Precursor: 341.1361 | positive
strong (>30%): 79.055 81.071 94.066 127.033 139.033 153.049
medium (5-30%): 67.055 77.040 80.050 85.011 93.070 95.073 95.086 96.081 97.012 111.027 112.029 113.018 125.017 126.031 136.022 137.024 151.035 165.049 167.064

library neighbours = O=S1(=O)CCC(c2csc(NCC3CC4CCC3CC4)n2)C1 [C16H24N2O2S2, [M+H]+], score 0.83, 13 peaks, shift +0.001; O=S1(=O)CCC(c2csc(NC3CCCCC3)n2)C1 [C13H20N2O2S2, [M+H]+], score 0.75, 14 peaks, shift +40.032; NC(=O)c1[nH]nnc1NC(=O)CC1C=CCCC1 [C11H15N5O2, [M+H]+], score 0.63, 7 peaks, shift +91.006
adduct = [M+H]+
neutral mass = 340.1279
formula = C16H24N2O2S2
fragments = 153.049 C7H9N2S+; 139.033 C6H7N2S+; 127.033 C5H7N2S+; 81.071 C6H9+; 79.055 C6H7+
name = 3-{2-[({spiro[2.5]octan-6-yl}methyl)amino]-1,3-thiazol-4-yl}-1lambda6-thiolane-1,1-dione
smiles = O=S1(=O)CCC(c2csc(NCC3CCC4(CC3)CC4)n2)C1
instrument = Bruker timsTOF Pro 2
collision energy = 60 eV
ccs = 186.4
